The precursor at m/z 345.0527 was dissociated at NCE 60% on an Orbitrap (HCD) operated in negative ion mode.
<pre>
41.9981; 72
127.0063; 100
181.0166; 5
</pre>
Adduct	[M+Cl]-
Formula	C13H15ClN4O3
Precursor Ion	C13H15Cl2N4O3-
Diagnostic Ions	41.9981 = cyanate
Groups	imide, urea, pyridine, aryl chloride
Smiles	CC(C)N1C(=O)CC(NC(=O)Nc2cncc(Cl)c2)C1=O
